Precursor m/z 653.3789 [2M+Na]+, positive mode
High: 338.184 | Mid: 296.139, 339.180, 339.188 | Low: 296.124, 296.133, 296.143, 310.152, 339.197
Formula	C18H25N3O2
Smiles	CC1CCN1CC(=O)NCc1cccc(CN2CCCC2=O)c1
Name	2-(2-methylazetidin-1-yl)-N-({3-[(2-oxopyrrolidin-1-yl)methyl]phenyl}methyl)acetamide
Instrument	Bruker timsTOF Pro 2
Collision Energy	60 eV
Ccs	257.9
